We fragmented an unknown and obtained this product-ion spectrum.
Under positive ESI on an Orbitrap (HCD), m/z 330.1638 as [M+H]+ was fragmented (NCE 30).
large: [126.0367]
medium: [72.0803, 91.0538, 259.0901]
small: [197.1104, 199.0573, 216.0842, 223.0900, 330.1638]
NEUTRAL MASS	329.1562
PRECURSOR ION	C18H24N3OS+
FRAGMENTS	259.0901 C14H15N2OS+, 197.1104 C10H17N2S+, 126.0367 C6H8NS+, 91.0538 C7H7+, 72.0803 C4H10N+
NEUTRAL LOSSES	C4H9N (pyrrolidine) to 259.0901
DIAGNOSTIC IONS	91.0538 = benzyl/tropylium
FORMULA	C18H23N3OS
RDBE	9
GROUPS	tertiary amine, urea, benzene ring, pyrrolidine, thiophene
SMILES	O=C(NCc1ccccc1)NCC(c1ccsc1)N1CCCC1
